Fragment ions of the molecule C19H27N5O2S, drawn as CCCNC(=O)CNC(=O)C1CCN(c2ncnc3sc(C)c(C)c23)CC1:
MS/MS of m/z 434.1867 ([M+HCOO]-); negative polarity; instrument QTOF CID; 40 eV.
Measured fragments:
115.087|4[C5H11N2O-] 141.067|14[C6H9N2O2-] 178.044|100[C8H8N3S-] 197.129|5[C10H17N2O2-] 209.129|8[C11H17N2O2-] 246.107|10[C13H16N3S-] 272.085|2[C14H14N3OS-] 303.129|3[C15H19N4OS-] 388.181|20[C19H26N5O2S-]
CCS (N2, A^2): 211.1
